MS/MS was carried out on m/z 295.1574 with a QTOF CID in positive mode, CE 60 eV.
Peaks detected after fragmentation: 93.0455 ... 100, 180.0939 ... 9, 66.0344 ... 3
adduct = [M+H]+
formula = C14H19FN4O2
fragments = 180.0939 C9H11FN3+, 66.0344 C4H4N+
smiles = O=C(C1CC(F)CN1Cc1cncnc1)N1CCOCC1
